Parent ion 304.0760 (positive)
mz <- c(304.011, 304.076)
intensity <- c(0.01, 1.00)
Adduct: [M+H]+
Formula: C14H11ClFN5
Precursor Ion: C14H12ClFN5+
Rdbe: 11
Instrument: Orbitrap ID-X
Collision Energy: 20% (normalized)
